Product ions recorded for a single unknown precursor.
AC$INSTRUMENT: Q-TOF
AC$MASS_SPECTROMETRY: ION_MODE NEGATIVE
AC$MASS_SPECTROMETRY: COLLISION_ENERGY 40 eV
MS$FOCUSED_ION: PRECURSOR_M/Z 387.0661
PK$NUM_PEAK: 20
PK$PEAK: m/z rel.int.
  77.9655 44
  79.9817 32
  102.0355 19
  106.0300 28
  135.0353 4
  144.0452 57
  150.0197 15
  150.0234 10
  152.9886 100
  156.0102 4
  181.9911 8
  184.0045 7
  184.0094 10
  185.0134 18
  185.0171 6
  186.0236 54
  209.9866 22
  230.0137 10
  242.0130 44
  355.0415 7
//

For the [M-H]- case the neutral comes to 387.0661 + 1.0073 = 388.0734 Da.
The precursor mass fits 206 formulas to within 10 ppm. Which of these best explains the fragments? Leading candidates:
C11H16N8O4S2 -0.6 ppm, 100%
C18H16N2O6S +1.2 ppm, 100%
C15H17FN2O7S -1.7 ppm, 100%
C16H18F2N2O3S2 +1.8 ppm, 100%
Peak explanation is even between C18H16N2O6S and C11H16N8O4S2. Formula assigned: C18H16N2O6S (+1.2 ppm, RDBE 12).
Fragment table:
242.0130 C9H8NO5S-, loss of C9H7NO
186.0236 C7H8NO3S-, loss of C11H7NO3
144.0452 C9H6NO-, loss of C9H9NO5S
79.9817 H2NO2S-, loss of C18H13NO4
77.9655 NO2S-, loss of C18H15NO4
Here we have (5-phenyl-1,3-oxazol-2-yl)methyl 4-methoxy-3-sulfamoylbenzoate, C18H16N2O6S, whose SMILES is COc1ccc(C(=O)OCc2ncc(-c3ccccc3)o2)cc1S(N)(=O)=O.
